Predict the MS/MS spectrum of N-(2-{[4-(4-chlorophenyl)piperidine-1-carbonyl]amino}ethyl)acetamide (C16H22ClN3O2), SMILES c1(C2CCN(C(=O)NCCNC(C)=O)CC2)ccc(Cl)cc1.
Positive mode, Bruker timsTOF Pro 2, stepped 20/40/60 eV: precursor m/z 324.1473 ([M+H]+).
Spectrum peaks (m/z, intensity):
**intense [above 30% of base peak]** 87.056 [C3H7N2O+],125.016 [C7H6Cl+],196.089 [C11H15ClN+]
**moderate [5-30%]** 85.077 [C4H9N2+],128.063 [C10H8+],129.069 [C10H9+],143.086 [C11H11+],144.094 [C11H12+],151.031 [C9H8Cl+],179.062 [C11H12Cl+],222.069 [C12H13ClNO+]
**faint [below 5%]** 115.055 [C9H7+],116.062 [C9H8+],180.060,265.111 [C14H18ClN2O+],324.148 [C16H23ClN3O2+]
Ion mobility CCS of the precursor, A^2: 184.8
